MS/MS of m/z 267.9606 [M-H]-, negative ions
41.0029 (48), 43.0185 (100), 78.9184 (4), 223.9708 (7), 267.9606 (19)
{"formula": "C10H8BrNO3", "fragments": "223.9708 C9H7BrNO-, 78.9184 Br-, 43.0185 C2H3O-, 41.0029 C2HO-", "diagnostic_ions": "78.9184 = bromide", "smiles": "O=C(O)C1CC(c2cccc(Br)c2)=NO1", "name": "3-(3-bromophenyl)-4,5-dihydroisoxazole-5-carboxylic acid", "instrument": "Orbitrap ID-X", "collision_energy": "NCE 15%"}
